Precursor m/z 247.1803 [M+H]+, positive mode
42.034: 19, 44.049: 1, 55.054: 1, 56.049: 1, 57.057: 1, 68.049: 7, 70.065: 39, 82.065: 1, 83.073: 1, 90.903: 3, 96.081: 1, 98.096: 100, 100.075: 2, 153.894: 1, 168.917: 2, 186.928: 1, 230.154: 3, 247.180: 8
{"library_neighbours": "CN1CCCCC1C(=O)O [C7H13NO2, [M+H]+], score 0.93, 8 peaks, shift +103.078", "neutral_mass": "246.1732", "candidate_formulas": "C15H22N2O (-0.8 ppm)", "formula": "C15H22N2O", "precursor_ion": "C15H23N2O+", "neutral_losses": "H3N (ammonia) to 230.154", "class": "Piperidines / Piperidinecarboxylic acids and derivatives", "smiles": "Cc1cccc(C)c1NC(=O)C1CCCCN1C", "name": "mepivacaine", "instrument": "Orbitrap ID-X, MSn scans merged into one pseudo-MS2", "collision_energy": "merged NCE 20/30/40/60"}
